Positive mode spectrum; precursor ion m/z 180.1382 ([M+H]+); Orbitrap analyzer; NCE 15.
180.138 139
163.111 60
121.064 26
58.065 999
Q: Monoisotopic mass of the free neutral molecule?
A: 179.1310
Q: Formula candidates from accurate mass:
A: C11H17NO (-0.5 ppm)
Q: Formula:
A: C11H17NO
Q: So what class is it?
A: Benzenoids / Phenol ethers
Q: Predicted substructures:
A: primary amine, benzene ring
Q: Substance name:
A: Mexiletine
Q: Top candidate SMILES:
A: Cc1cccc(C)c1OCC(C)N
